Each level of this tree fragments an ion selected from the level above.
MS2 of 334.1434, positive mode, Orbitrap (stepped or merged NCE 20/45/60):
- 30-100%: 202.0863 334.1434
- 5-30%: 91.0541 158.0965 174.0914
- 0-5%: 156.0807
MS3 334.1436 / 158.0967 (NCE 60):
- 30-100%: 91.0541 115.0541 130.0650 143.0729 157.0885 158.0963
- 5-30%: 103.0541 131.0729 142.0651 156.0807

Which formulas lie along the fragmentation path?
C21H20NO3+, minus C10H8O3 gives C11H12N+
Ion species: [M+H]+
Formula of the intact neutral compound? C21H19NO3
SMILES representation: Cc1ccc2nc(C)cc(C(=O)OC(C)C(=O)c3ccccc3)c2c1
